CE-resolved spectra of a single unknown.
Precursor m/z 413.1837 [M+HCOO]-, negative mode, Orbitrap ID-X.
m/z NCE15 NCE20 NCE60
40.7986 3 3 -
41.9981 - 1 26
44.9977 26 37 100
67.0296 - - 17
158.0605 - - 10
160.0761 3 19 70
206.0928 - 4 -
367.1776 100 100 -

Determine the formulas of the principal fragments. 367.1776 C20H23N4O3-; 160.0761 C10H10NO-; 67.0296 C3H3N2-; 41.9981 CNO-. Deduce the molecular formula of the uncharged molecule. C20H24N4O3. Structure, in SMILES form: N(C(=O)Cc1ccc2c(c1)CCC(=O)N2)C1CC(Cn2cccn2)CC1O.
